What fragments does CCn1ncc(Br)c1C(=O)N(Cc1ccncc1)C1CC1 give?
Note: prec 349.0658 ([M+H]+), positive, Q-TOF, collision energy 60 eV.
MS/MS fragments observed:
79.0417:78 <C5H5N+>, 80.0495:142 <C5H6N+>, 92.0496:249 <C6H6N+>, 93.0574:999 <C6H7N+>, 106.0654:308, 107.0608:84 <C6H7N2+>, 119.0608:545 <C7H7N2+>, 120.0807:76, 133.0763:108 <C8H9N2+>, 147.0918:53 <C9H11N2+>, 172.9351:194 <C4H2BrN2O+>
